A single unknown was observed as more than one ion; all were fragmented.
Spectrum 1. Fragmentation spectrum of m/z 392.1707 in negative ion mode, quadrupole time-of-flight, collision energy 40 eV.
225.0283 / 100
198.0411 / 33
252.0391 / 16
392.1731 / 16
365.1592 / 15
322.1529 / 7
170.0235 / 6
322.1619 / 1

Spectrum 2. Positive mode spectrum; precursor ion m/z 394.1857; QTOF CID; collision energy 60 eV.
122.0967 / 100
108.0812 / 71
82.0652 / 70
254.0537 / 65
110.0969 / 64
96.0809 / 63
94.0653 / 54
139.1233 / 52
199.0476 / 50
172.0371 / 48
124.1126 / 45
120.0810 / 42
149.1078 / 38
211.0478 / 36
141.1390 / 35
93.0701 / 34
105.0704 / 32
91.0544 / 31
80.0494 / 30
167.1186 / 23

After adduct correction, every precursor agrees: 393.1780 from 392.1707 as [M-H]-, 393.1784 from 394.1857 as [M+H]+.
Q: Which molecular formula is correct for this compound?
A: C19H22F3N5O
Q: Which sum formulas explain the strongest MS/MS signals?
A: from the [M-H]- precursor, 365.1592 C18H20F3N4O-, 252.0391 C11H5F3N3O-
Q: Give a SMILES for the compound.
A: O=C(Nc1cnn(-c2ccc(C(F)(F)F)cc2)c1)N1CCC2CNCC2CC1
